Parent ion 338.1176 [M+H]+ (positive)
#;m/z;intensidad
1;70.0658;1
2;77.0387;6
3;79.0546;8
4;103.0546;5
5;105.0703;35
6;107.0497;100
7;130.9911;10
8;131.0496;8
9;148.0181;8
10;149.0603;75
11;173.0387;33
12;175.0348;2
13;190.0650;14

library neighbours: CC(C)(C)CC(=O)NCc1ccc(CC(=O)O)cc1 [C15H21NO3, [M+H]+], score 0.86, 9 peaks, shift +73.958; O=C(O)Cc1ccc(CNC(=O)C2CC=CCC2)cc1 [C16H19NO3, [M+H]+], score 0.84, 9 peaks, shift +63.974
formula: C15H19N3O4S
fragments: 149.0603 C9H9O2+, 131.0496 C9H7O+, 130.9911 C3H3N2O2S+, 107.0497 C7H7O+, 105.0703 C8H9+
smiles: CC(C)n1cnc(S(=O)(=O)NCc2ccc(CC(=O)O)cc2)c1
instrument: Bruker timsTOF Pro 2
collision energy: 40 eV
ccs: 172.3
